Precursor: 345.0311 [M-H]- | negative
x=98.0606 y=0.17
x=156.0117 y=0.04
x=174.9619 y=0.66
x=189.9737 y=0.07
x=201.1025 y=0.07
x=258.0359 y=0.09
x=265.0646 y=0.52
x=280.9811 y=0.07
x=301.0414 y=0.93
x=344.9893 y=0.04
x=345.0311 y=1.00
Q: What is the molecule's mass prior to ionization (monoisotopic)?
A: 346.0390
Q: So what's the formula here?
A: C13H15ClN2O5S
Q: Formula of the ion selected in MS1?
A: C13H14ClN2O5S-
Q: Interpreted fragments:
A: 301.0414 C12H14ClN2O3S-; 265.0646 C12H13N2O3S-; 258.0359 C11H13ClNO2S-; 189.9737 C6H5ClNO2S-; 174.9619 C6H4ClO2S-; 156.0117 C6H6NO2S-; 98.0606 C5H8NO-
Q: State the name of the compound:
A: 4-[(3-carbamoylpiperidin-1-yl)sulfonyl]-3-chlorobenzoic acid
Q: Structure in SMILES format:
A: NC(=O)C1CCCN(S(=O)(=O)c2ccc(C(=O)O)cc2Cl)C1
Q: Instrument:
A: Orbitrap ID-X
Q: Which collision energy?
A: NCE 20%
